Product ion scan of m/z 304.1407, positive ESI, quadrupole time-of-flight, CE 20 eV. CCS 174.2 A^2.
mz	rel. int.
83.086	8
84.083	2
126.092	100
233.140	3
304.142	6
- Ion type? [M+H]+
- Uncharged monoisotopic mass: 303.1331
- Formulas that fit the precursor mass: C14H17N5O3 (+0.9 ppm), C9H20F3N5OS (-2.1 ppm), C11H18FN5O4 (-2.8 ppm); 29 CHNOPSFCl formulas within 10 ppm
- So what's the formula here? C14H17N5O3
- Tentative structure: COc1cnc(-c2noc(C(=O)N3CCC(C)CC3)n2)cn1
